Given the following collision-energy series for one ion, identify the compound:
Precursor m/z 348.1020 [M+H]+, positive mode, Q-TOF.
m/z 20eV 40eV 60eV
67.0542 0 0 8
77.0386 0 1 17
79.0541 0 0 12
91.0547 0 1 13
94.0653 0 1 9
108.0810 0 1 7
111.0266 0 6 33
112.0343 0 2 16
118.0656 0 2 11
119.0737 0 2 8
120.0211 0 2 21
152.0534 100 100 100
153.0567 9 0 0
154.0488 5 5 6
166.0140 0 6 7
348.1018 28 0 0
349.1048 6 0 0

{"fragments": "152.0534 C8H10NS+, 118.0656 C8H8N+, 79.0541 C6H7+, 77.0386 C6H5+", "formula": "C16H17N3O4S", "smiles": "CN(Cc1nc2c(s1)CCCC2)C(=O)c1ccc(O)c([N+](=O)[O-])c1"}
